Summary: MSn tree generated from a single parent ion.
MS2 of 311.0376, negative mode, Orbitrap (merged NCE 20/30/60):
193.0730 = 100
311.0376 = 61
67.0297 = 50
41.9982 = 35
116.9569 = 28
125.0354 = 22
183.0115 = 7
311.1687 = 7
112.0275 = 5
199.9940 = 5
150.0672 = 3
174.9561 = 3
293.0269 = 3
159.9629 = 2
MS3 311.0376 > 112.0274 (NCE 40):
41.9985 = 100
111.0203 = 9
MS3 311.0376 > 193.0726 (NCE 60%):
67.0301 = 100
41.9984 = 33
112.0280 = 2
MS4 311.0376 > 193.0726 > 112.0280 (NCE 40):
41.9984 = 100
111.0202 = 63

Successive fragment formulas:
C12H12ClN4O2S- -(C4H3ClS)-> C8H9N4O2- -(C4H5N2)-> C4H4N2O2-
What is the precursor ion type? [M-H]-. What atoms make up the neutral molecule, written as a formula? C12H13ClN4O2S. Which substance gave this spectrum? 2-[(4-chlorothiophen-3-yl)formamido]-2-methyl-3-(1H-pyrazol-1-yl)propanamide. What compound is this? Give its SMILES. CC(Cn1cccn1)(NC(=O)c1cscc1Cl)C(N)=O.
